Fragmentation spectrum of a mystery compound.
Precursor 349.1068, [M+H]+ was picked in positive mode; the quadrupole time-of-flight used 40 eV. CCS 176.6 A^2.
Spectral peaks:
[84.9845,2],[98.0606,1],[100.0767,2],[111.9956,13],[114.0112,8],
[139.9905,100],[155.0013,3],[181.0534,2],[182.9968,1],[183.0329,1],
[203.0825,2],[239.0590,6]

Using [M+H]+, the arithmetic 349.1068 - 1.0073 gives 348.0995 Da for M.
Formula: C16H17ClN4O3, +1.7 ppm, RDBE 10 (one of 109 candidates at 10 ppm).
Candidate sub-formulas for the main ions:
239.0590 C11H12ClN2O2+, loss of C5H6N2O
139.9905 C6H3ClNO+, loss of C10H15N3O2
114.0112 C5H5ClN+, loss of C11H13N3O3
111.9956 C5H3ClN+, loss of C11H15N3O3
Here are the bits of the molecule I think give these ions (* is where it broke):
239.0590 *C1C(C)OCCN1C(=O)c1ccncc1Cl
139.9905 *C(=O)c1ccncc1Cl
114.0112 *c1ccncc1Cl
111.9956 *c1ccncc1Cl
The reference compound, CC1OCCN(C(=O)c2ccncc2Cl)C1c1nc(C2CC2)no1, has the formula C16H17ClN4O3.
